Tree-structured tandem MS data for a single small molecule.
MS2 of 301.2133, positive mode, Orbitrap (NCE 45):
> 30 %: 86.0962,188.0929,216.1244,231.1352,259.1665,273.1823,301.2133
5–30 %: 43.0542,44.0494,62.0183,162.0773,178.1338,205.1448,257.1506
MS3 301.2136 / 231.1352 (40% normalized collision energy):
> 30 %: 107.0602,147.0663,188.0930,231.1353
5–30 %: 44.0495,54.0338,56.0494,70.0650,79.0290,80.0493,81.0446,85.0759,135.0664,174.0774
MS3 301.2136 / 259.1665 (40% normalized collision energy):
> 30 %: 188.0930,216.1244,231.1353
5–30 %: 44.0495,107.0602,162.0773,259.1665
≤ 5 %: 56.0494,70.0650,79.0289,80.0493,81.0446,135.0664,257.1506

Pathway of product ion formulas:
C16H25N6+, minus C5H10 gives C11H15N6+
C16H25N6+, minus C3H6 gives C13H19N6+
Identify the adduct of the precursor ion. [M+H]+. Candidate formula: C16H24N6. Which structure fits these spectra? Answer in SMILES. CC(C)N1CCN(c2ccc3nnc(C4CCC4)n3n2)CC1. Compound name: 1-{3-CYCLOBUTYL-[1,2,4]TRIAZOLO[4,3-B]PYRIDAZIN-6-YL}-4-(PROPAN-2-YL)PIPERAZINE.
